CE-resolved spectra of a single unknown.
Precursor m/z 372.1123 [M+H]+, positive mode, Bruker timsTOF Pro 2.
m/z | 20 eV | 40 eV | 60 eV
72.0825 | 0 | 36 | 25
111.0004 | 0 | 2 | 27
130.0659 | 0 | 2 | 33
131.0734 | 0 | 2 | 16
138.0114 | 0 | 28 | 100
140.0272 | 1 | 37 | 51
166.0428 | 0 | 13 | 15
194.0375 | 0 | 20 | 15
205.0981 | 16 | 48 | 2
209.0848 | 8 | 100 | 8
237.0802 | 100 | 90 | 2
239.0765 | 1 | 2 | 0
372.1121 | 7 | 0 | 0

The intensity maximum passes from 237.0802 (C12H14ClN2O+) at low energy to 138.0114 (C7H5ClN+) at high energy.
Peak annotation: 237.0802 C12H14ClN2O+; 209.0848 C11H14ClN2+; 194.0375 C10H9ClNO+; 166.0428 C9H9ClN+; 140.0272 C7H7ClN+; 138.0114 C7H5ClN+; 131.0734 C9H9N+; 130.0659 C9H8N+. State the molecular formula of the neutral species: C19H18ClN3O3. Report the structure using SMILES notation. CN(Cc1cc(-c2ccco2)on1)C1CCN(c2ccccc2Cl)C1=O.
